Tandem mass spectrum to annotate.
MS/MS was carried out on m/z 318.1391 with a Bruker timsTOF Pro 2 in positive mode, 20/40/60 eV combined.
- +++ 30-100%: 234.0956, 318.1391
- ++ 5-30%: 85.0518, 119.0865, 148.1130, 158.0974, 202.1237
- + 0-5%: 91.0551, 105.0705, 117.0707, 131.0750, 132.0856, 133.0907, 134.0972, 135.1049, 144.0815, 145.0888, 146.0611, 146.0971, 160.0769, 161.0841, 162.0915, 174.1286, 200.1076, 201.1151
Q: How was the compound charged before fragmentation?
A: [M+H]+
Q: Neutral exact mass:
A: 317.1310
Q: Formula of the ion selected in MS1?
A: C15H20N5OS+
Q: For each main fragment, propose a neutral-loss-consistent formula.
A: 234.0956 C13H16NOS+; 202.1237 C13H16NO+; 158.0974 C11H12N+; 148.1130 C10H14N+; 146.0971 C10H12N+; 119.0865 C9H11+; 85.0518 C2H5N4+
Q: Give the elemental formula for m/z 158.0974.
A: C11H12N+
Q: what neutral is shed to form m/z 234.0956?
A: C2H4N4
Q: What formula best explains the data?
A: C15H19N5OS
Q: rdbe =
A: 9
Q: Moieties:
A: lactam; aniline nitrogen; thioether; benzene ring
Q: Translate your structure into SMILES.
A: Cc1cc(C)c(N2CCC(Sc3nnc(N)[nH]3)C2=O)c(C)c1
Q: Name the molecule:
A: 3-[(5-amino-4H-1,2,4-triazol-3-yl)sulfanyl]-1-(2,4,6-trimethylphenyl)pyrrolidin-2-one
